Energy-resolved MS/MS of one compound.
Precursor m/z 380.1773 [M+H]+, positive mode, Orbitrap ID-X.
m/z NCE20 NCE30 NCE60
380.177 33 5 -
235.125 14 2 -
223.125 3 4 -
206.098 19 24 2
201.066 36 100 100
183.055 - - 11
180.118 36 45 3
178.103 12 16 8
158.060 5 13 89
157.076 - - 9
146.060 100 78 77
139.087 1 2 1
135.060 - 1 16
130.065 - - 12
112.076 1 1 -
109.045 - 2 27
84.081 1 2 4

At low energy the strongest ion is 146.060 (C9H8NO+), but at high energy 201.066 (C11H9N2O2+) outgrows it.
1. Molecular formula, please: C22H22FN3O2
2. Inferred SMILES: O=C(NCc1c[nH]c(=O)c2ccccc12)N1CCCCC1c1ccc(F)cc1
